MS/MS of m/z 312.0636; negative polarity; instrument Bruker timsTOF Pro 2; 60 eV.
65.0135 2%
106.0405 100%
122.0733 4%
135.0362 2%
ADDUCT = [M-H]-
FORMULA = C13H13F2N3O2S
FRAGMENTS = 106.0405 C5H4N3-
GROUPS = sulfonamide; benzene ring; pyrimidine; aryl fluoride
SMILES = Cc1cc(C)nc(NS(=O)(=O)Cc2ccc(F)cc2F)n1
